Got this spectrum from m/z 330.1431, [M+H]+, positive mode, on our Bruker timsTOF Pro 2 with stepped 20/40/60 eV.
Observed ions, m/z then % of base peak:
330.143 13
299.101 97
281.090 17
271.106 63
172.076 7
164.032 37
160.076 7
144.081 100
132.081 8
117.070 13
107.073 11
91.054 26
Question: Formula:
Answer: C15H18F3N3O2
Question: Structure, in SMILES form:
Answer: FC(F)(F)CN1CCC(Nc2ccc(C)cc2C(=O)NC)C1=O
